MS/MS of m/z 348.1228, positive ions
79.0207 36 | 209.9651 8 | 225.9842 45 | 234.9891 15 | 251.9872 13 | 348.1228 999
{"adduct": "[M]+", "formula": "C21H18NO4+", "instrument": "Orbitrap ID-X", "collision_energy": "20% (normalized)"}
